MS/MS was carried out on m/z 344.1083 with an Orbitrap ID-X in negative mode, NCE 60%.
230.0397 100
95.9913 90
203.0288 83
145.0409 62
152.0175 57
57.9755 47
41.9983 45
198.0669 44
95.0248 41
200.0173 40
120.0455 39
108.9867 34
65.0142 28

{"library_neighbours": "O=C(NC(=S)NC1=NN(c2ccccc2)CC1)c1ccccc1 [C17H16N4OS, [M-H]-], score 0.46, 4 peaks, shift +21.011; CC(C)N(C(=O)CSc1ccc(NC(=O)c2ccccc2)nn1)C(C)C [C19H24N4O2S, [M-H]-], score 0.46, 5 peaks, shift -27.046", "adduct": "[M-H]-", "formula": "C17H19N3O3S", "precursor_ion": "C17H18N3O3S-", "diagnostic_ions": "41.9983 = cyanate", "groups": "ester; amide; thioether; benzene ring", "smiles": "CCOC(=O)CCCSc1ccc(NC(=O)c2ccccc2)nn1"}
